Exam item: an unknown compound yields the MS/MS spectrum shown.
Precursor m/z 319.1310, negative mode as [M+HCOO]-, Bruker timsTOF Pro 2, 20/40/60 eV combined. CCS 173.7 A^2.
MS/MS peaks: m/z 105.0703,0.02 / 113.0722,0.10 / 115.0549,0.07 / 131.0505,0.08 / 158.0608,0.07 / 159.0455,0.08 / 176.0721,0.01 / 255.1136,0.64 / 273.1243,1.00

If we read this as [M+HCOO]-, the neutral should be 319.1310 - 44.9982 = 274.1328 Da.
Q: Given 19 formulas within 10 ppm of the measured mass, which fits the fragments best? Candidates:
C8H18N8OS +1.3 ppm, 100%
C15H18N2O3 +3.8 ppm, 100%
C13H15FN6 -5.2 ppm, 100%
C15H18N2O3 or C13H15FN6? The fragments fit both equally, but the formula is C15H18N2O3 (+3.8 ppm, RDBE 8).
Reading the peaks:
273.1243 C15H17N2O3-, loss of formic acid from the adduct (CH2O2)
255.1136 C15H15N2O2-, loss of CH4O3
159.0455 C10H7O2-, loss of C6H12N2O3
158.0608 C10H8NO-, loss of C6H11NO4
131.0505 C9H7O-, loss of C7H12N2O4
115.0549 C9H7-, loss of C7H12N2O5
113.0722 C5H9N2O-, loss of C11H10O4
Rough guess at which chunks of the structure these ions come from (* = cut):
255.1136 *C1(C(=O)N2CCC(C(N)=O)C2)Cc2ccccc2C1
159.0455 *C(=O)C1(O)Cc2ccccc2C1
131.0505 *C1(O)Cc2ccccc2C1
115.0549 *C1(*)Cc2ccccc2C1
The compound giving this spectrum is 1-(2-hydroxy-2,3-dihydro-1H-indene-2-carbonyl)pyrrolidine-3-carboxamide, C15H18N2O3, SMILES NC(=O)C1CCN(C(=O)C2(O)Cc3ccccc3C2)C1.
